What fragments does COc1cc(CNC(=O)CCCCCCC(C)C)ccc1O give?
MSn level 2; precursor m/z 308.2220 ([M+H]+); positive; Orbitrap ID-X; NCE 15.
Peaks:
STRONG (30-100%):
137.060 [C8H9O2+]
MEDIUM (5-30%):
184.170 [C11H22NO+]
WEAK (0-5%):
308.222 [C18H30NO3+]
